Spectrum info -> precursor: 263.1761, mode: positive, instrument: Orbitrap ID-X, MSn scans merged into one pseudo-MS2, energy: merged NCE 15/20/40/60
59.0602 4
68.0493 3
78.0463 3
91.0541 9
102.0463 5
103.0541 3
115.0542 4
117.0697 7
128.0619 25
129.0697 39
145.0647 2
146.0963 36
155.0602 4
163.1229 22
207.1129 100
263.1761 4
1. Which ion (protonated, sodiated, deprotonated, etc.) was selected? [M+H]+
2. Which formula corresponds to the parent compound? C15H22N2O2
3. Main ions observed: 207.1129 C11H15N2O2+; 163.1229 C10H15N2+; 146.0963 C10H12N+; 129.0697 C10H9+; 128.0619 C10H8+; 117.0697 C9H9+; 102.0463 C8H6+; 91.0541 C7H7+
4. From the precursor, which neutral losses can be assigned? C4H8 (butene) to 207.1129; C5H8O2 (a Boc group, as isobutene + CO2) to 163.1229
5. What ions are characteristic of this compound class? 91.0541 = benzyl/tropylium
6. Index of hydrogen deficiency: 6
7. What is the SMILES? CC(C)(C)OC(=O)NC1CNCC1c1ccccc1
